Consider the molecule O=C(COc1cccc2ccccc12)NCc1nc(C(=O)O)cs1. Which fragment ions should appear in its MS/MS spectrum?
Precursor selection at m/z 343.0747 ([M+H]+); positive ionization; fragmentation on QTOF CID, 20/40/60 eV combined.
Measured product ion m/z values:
| Mass | RA | Ion |
| :--- | :--- | :--- |
| 111.9860 | 20 | C4H2NOS+ |
| 127.0548 | 65 | C10H7+ |
| 129.0702 | 42 | C10H9+ |
| 141.0125 | 27 | C5H5N2OS+ |
| 141.9963 | 26 | C5H4NO2S+ |
| 153.0124 | 100 | C6H5N2OS+ |
| 157.0654 | 70 | C11H9O+ |
| 159.0232 | 21 |  |
| 171.0231 | 70 |  |
| 199.0182 | 19 |  |
| 268.0431 | 27 |  |
| 297.0698 | 16 | C16H13N2O2S+ |
| 308.0395 | 20 | C17H10NO3S+ |
| 325.0647 | 64 | C17H13N2O3S+ |
| 343.0753 | 42 | C17H15N2O4S+ |
